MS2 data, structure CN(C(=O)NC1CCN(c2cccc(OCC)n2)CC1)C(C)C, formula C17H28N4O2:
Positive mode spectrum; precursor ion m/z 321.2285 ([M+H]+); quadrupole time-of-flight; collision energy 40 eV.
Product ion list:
220.1085 100 C11H14N3O2+ / 123.0558 95 C6H7N2O+ / 248.1400 72 C13H18N3O2+ / 177.1029 60 C10H13N2O+ / 151.0871 29 C8H11N2O+ / 149.0718 14 C8H9N2O+ / 175.0870 11 C10H11N2O+ / 84.0814 9 C5H10N+ / 205.1341 9 C12H17N2O+ / 219.1005 7 C11H13N3O2+ / 94.0294 5 C5H4NO+ / 100.0761 5 C5H10NO+
CCS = 183.7
